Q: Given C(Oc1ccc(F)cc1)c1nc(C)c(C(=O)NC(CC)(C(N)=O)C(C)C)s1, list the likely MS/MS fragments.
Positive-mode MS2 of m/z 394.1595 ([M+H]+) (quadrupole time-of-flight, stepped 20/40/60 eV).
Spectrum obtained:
Mz = [100.113, 139.010, 140.017, 238.114, 282.128, 283.136, 349.139, 394.160];
ab = [24, 21, 47, 43, 43, 46, 65, 100];
Collision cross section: 200.8
